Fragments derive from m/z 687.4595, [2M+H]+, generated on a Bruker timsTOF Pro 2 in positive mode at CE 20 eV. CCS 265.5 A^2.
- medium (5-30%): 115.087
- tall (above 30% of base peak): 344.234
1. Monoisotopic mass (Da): 343.2260
2. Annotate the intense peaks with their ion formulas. 344.234 C20H30N3O2+; 115.087 C5H11N2O+
3. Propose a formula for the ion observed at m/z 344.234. C20H30N3O2+
4. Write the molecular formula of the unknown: C20H29N3O2
5. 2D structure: C(CNC(=O)N1CCNC(=O)CC1)c1ccc(C2CCCCC2)cc1
